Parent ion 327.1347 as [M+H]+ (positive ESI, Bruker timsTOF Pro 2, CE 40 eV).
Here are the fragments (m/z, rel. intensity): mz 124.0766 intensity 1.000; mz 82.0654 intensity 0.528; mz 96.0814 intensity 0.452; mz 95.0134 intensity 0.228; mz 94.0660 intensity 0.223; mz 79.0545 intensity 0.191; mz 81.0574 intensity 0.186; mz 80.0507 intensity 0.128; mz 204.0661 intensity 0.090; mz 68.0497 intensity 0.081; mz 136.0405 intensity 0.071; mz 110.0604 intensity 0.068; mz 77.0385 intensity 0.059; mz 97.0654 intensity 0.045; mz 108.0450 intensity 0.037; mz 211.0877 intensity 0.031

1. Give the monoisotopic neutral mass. 326.1267
2. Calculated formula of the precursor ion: C18H19N2O4+
3. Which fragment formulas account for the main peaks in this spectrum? 124.0766 C7H10NO+, 96.0814 C6H10N+, 95.0134 C5H3O2+, 94.0660 C6H8N+, 82.0654 C5H8N+
4. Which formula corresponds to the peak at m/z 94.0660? C6H8N+
5. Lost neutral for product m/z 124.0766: C11H9NO3
6. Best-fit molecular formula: C18H18N2O4
7. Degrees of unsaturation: 11
8. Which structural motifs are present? amide; benzene ring; furan
9. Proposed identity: N-(3-{[5-(propan-2-yl)-1,3-oxazol-2-yl]methoxy}phenyl)furan-2-carboxamide
10. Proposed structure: O(Cc1ncc(C(C)C)o1)c1cccc(NC(=O)c2ccco2)c1
